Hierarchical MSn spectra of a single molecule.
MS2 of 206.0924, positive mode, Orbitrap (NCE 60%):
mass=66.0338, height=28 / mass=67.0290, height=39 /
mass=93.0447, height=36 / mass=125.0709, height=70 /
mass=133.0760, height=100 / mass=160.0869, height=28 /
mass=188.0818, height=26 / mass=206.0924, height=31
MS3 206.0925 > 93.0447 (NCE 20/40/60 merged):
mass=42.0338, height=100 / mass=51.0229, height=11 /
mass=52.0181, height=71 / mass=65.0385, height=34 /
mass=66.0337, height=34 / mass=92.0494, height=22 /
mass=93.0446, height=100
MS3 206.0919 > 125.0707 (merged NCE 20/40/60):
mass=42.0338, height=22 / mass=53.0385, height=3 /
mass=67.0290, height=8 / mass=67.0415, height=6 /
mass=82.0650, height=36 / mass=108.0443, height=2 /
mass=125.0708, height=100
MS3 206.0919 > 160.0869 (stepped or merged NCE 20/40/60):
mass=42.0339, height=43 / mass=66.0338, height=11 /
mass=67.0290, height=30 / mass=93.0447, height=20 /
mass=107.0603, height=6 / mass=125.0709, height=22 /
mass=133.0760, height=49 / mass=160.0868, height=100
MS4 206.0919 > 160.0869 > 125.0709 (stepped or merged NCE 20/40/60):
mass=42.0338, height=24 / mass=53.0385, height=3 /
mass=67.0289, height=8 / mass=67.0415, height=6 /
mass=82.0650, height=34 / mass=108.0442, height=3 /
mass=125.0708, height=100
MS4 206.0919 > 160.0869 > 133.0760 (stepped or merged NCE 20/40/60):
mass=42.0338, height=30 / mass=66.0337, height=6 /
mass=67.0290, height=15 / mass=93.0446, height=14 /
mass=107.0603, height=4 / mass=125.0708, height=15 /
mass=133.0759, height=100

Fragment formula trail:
C10H12N3O2+ -(CH2O2)-> C9H10N3+ -(CHN)-> C8H9N2+
- Ion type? [M+H]+
- Assigned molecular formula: C10H11N3O2
- Assigned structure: Cc1cc(C)n2nc(C)c(C(=O)O)c2n1
